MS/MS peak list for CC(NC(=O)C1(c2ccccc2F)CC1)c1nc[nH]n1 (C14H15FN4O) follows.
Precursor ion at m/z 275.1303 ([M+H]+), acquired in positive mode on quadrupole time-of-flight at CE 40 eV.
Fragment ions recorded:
msms = [(96.056, 6), (109.046, 18, "C7H6F+"), (115.055, 48), (133.046, 25, "C9H6F+"), (135.061, 100, "C9H8F+")]
